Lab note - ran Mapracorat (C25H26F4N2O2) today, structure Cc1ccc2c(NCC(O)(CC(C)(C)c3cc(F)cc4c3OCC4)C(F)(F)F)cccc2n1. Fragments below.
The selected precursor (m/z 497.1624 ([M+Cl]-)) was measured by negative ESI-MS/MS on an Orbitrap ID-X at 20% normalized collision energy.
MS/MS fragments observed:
161.033 [74]; 173.071 [100]; 264.983 [29]
308.972 [94]; 361.091 [78]; 391.182 [51] "C24H24FN2O2-"
450.986 [56]; 497.163 [25]
